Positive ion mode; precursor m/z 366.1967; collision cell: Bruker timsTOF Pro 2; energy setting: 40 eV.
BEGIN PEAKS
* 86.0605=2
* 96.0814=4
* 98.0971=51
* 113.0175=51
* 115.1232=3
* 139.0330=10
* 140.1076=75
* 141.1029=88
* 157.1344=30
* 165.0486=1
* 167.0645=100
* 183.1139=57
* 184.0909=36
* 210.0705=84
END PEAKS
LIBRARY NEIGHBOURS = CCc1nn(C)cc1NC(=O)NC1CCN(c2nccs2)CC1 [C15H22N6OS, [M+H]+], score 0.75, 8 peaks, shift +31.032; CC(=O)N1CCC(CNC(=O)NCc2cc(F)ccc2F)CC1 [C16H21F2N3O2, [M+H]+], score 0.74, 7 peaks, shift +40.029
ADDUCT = [M+H]+
FORMULA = C17H27N5O2S
FRAGMENTS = 210.0705 C9H12N3OS+, 167.0645 C8H11N2S+, 141.1029 C7H13N2O+
SMILES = O=C(NCC1CCCN(C(C)=O)C1)NC1CCN(c2nccs2)CC1
